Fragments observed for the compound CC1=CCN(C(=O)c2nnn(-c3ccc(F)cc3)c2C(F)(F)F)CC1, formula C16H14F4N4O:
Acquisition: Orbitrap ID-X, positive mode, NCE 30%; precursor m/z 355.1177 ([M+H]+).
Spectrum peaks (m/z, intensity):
[79.0541, 12]
[81.0697, 100]
[96.0807, 9]
[187.0301, 21]
[202.0274, 23]
[203.0351, 29]
[204.0431, 8]
[210.0161, 39]
[230.0224, 67]
[248.0329, 22]
[276.0390, 56]
[287.0551, 59]
